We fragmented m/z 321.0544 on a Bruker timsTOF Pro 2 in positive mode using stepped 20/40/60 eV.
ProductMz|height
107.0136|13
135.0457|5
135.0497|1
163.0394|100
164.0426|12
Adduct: [M+H]+. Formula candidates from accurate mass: C10H15ClF2O7 (-1.0 ppm), C13H10FN4O3P (-1.0 ppm), C14H12N2O5S (+1.3 ppm); 93 CHNOPSFCl formulas within 10 ppm. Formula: C14H12N2O5S. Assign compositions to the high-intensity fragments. 163.0394 C9H7O3+, 135.0457 C8H7O2+, 107.0136 C6H3O2+. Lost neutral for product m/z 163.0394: C5H6N2O2S. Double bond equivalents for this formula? 10. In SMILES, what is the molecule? O=C(NCc1nc(C(=O)O)cs1)c1ccc2c(c1)OCCO2. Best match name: 2-{[(2,3-dihydro-1,4-benzodioxin-6-yl)formamido]methyl}-1,3-thiazole-4-carboxylic acid.
